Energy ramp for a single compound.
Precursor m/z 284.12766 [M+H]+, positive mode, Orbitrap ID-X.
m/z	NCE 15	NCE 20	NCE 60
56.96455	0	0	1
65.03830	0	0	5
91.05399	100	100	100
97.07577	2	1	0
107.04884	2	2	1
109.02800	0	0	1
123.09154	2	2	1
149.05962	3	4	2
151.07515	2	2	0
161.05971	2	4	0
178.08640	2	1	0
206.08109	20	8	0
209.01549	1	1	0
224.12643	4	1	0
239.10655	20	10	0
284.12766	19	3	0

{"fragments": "206.08109 C11H12NO3+, 91.05399 C7H7+", "formula": "C17H17NO3", "smiles": "CC1Oc2ccccc2OC1C(=O)NCc1ccccc1"}
